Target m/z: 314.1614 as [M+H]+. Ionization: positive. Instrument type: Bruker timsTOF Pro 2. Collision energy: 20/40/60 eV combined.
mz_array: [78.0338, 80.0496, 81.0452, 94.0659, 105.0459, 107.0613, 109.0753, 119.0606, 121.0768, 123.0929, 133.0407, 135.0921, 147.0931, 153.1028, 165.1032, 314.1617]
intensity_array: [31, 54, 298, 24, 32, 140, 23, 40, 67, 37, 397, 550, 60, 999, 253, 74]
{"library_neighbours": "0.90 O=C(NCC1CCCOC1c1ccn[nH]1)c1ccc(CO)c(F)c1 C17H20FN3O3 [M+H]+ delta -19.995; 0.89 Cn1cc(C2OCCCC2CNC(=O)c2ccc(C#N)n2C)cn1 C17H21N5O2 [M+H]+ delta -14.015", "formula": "C16H19N5O2", "fragments": "165.1032 C9H13N2O+; 153.1028 C8H13N2O+; 147.0931 C9H11N2+; 135.0921 C8H11N2+; 133.0407 C7H5N2O+; 121.0768 C7H9N2+; 107.0613 C6H7N2+; 81.0452 C4H5N2+", "smiles": "O1CCCC(CNC(=O)c2ccc(C#N)n2C)C1c1ccn[nH]1"}
